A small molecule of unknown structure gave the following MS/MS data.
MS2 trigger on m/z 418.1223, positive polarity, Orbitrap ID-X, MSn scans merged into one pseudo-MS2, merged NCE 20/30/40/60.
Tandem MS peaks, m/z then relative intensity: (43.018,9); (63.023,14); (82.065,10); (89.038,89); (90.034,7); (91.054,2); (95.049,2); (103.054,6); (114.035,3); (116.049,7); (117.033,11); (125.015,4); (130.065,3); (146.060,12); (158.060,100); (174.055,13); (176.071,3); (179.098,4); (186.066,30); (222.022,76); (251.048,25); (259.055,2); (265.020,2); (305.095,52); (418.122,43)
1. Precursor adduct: [M+H]+
2. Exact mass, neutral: 417.1159
3. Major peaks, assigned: 305.095 C15H17N2O3S+; 251.048 C11H11N2O3S+; 222.022 C10H8NO3S+; 158.060 C10H8NO+; 63.023 C5H3+
4. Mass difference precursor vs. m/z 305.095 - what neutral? C5H4FNO
5. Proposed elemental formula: C20H20FN3O4S
6. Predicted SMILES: Cc1nc(-c2ccc(S(=O)(=O)N3CCC(COc4ccc(F)cn4)C3)cc2)co1
